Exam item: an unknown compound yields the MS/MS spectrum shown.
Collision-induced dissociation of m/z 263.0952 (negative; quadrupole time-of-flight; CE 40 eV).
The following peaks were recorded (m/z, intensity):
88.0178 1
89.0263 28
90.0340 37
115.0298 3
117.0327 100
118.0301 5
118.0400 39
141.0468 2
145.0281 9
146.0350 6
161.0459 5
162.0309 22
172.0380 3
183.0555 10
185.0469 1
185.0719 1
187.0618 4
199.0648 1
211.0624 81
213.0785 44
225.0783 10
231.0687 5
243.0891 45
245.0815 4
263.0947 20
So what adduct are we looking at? [M-H]-. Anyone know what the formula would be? C12H13FN4O2. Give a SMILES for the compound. O=C(c1ccc2[nH]nnc2c1)N1CC(F)CC1CO.
